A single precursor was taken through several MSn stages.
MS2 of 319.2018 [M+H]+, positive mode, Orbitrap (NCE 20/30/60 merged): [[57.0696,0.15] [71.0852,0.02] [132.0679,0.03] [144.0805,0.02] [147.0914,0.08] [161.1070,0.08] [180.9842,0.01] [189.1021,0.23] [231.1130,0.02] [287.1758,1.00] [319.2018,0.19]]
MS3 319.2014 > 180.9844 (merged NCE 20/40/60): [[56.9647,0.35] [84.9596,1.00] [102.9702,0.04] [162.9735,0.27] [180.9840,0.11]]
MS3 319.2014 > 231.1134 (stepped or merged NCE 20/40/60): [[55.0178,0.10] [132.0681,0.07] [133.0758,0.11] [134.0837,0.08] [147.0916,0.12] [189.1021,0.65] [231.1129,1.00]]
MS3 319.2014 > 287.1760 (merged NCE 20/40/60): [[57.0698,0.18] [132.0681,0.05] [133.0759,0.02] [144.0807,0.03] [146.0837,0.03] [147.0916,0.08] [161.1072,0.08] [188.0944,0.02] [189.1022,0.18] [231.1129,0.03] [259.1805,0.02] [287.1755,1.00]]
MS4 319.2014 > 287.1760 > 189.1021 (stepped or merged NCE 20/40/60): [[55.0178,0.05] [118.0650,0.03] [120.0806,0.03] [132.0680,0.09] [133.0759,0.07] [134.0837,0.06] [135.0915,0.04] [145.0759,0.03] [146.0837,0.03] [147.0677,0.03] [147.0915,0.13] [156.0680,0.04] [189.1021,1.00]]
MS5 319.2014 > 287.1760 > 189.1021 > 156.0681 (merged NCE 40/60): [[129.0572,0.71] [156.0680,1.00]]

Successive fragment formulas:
C18H27N2O3+ -(C5H12O)-> C13H15N2O2+
C18H27N2O3+ -(CH4O)-> C17H23N2O2+ -(C6H10O)-> C11H13N2O+ -(CH5O)-> C10H8N2+
Proposed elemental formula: C18H26N2O3. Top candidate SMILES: COCCN1C(=O)CCc2cc(NC(=O)CC(C)(C)C)ccc21. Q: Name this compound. N-[1-(2-METHOXYETHYL)-2-OXO-1,2,3,4-TETRAHYDROQUINOLIN-6-YL]-3,3-DIMETHYLBUTANAMIDE.
